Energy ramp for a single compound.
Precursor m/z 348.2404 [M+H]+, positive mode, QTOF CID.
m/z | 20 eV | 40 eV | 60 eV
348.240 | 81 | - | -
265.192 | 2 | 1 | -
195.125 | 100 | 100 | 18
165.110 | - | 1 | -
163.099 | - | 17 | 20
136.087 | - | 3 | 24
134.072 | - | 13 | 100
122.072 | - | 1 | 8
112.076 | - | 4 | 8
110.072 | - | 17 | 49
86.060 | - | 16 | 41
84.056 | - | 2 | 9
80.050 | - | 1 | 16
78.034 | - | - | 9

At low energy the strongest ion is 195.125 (C9H15N4O+), but at high energy 134.072 (C7H8N3+) outgrows it.
Top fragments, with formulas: 195.125 C9H15N4O+; 163.099 C8H11N4+; 136.087 C7H10N3+; 134.072 C7H8N3+; 110.072 C5H8N3+; 86.060 C4H8NO+; 80.050 C5H6N+
Provide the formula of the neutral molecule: C18H29N5O2
Compound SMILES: COC1CC(c2nc(C)n[nH]2)N(CC(=O)N(C2CCCC2)C2CC2)C1
